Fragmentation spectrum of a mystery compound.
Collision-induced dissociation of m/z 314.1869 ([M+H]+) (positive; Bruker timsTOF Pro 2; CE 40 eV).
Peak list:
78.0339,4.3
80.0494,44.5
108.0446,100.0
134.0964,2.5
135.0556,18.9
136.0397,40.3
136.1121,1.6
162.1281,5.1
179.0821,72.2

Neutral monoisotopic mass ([M+H]+): 314.1869 - 1.0073 = 313.1796 Da
Mass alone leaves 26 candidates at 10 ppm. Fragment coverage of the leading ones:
C15H24FN3O3 -1.7 ppm, 100%
C18H23N3O2 +1.9 ppm, 100%
C16H28NO3P -3.4 ppm, 69%
C11H20FN9O +6.8 ppm, 61%
C15H27N3O2S -8.9 ppm, 100%
Coverage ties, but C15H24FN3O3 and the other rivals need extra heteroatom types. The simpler C18H23N3O2 is right (+1.9 ppm; RDBE 9).
Explaining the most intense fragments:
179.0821 C9H11N2O2+, loss of C9H13N
136.0397 C7H6NO2+, loss of C11H18N2
135.0556 C7H7N2O+, loss of C11H17NO
108.0446 C6H6NO+, loss of C12H18N2O
80.0494 C5H6N+, loss of C13H18N2O2
Suggested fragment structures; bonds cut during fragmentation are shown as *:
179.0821 *CCNC(=O)Cn1ccccc1=O
136.0397 *C(=O)Cn1ccccc1=O
108.0446 *Cn1ccccc1=O
Hit: N-{2-[ethyl(2-methylphenyl)amino]ethyl}-2-(2-oxo-1,2-dihydropyridin-1-yl)acetamide, C18H23N3O2, C(CN(CC)c1ccccc1C)NC(=O)Cn1ccccc1=O
